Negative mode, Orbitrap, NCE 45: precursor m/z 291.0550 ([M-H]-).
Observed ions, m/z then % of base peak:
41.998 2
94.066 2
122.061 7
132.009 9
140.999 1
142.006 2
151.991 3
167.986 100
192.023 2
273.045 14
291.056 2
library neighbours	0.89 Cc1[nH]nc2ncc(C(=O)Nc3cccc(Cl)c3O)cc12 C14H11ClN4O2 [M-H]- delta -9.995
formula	C14H13ClN2O3
fragments	273.045 C14H10ClN2O2-, 167.986 C7H3ClNO2-, 132.009 C7H2NO2-
groups	amide; phenol; benzene ring; pyridine; aryl chloride
smiles	CCc1cc(C(=O)Nc2ccc(Cl)cc2O)cc(=O)[nH]1
